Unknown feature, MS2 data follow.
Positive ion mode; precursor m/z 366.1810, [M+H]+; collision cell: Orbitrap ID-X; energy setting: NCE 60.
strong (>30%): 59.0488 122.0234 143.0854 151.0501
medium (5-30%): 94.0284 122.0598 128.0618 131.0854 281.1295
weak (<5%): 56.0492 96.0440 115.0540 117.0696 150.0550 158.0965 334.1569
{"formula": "C21H23N3O3", "smiles": "COCCOc1cc(C(=O)N2CCC(C#N)(c3ccccc3)CC2)ccn1"}
